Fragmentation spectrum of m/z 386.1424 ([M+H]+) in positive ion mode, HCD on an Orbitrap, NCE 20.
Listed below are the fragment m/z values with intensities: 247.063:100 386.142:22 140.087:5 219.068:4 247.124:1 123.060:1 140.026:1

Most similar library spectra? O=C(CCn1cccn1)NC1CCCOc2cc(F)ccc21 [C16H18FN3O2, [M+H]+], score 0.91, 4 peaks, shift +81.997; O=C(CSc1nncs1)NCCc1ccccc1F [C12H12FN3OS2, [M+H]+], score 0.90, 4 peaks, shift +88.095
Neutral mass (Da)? 385.1357
Candidate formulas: C12H22F6N3O2P (-0.7 ppm), C21H21ClFN3O (-1.5 ppm), C16H30Cl2NO3P (+2.8 ppm), C11H24FN7O3S2 (-3.9 ppm); 54 CHNOPSFCl formulas within 5 ppm
Elemental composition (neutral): C21H21ClFN3O
Inferred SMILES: N#Cc1cc(Cl)ccc1N1CCC(C(=O)NCCc2ccccc2F)CC1
